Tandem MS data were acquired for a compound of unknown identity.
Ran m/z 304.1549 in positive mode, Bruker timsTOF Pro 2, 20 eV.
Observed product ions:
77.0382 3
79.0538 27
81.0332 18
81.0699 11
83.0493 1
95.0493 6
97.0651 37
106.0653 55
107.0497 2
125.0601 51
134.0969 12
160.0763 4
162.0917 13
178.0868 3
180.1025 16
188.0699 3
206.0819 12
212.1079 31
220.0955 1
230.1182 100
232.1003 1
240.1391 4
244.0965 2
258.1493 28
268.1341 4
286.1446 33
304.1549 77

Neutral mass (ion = [M+H]+): 304.1549 - 1.0073 = 303.1476 Da.
Candidates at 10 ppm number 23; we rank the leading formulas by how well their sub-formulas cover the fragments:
C17H21NO4 +1.9 ppm, 88%
C11H22N5O3P +5.3 ppm, 78%
C10H18FN7O3 +7.0 ppm, 78%
Top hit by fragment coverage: C17H21NO4 [+1.9 ppm, RDBE 8]
What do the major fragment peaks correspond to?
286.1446 C17H20NO3+, loss of water (H2O)
258.1493 C16H20NO2+, loss of formic acid (or H2O + CO) (CH2O2)
230.1182 C14H16NO2+, loss of C3H6O2 (methyl acetate or propionic acid)
212.1079 C14H14NO+, loss of C3H8O3
125.0601 C7H9O2+, loss of C10H13NO2
106.0653 C7H8N+, loss of C10H14O4
97.0651 C6H9O+, loss of C11H13NO3
81.0332 C5H5O+, loss of C12H17NO3
79.0538 C6H7+, loss of C11H15NO4
Substructures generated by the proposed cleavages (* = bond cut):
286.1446 *C(=O)C(C)Cc1ccc(NC(=O)C2CC3CCC2O3)cc1
258.1493 *C(C)Cc1ccc(NC(=O)C2CC3CCC2O3)cc1
230.1182 *Cc1ccc(NC(=O)C2CC3CCC2O3)cc1
125.0601 *C(=O)C1CC2CCC1O2
The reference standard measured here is 2-methyl-3-(4-{7-oxabicyclo[2.2.1]heptane-2-amido}phenyl)propanoic acid, C17H21NO4, CC(Cc1ccc(NC(=O)C2CC3CCC2O3)cc1)C(=O)O.
Alternative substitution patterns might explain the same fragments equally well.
